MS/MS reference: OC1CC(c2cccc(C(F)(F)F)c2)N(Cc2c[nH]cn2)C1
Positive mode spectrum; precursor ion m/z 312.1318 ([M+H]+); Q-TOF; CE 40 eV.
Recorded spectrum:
81.045,100 C4H5N2+ / 128.062,5 / 129.071,28 / 147.060,2 / 154.065,3 C11H8N+ / 159.042,2 C8H6F3+ / 174.071,7 / 177.052,29 C11H7F2+ / 194.079,5 / 197.058,11 C11H8F3+ / 214.085,52 C11H11F3N+ / 232.095,12 C11H13F3NO+
Collision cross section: 168.0
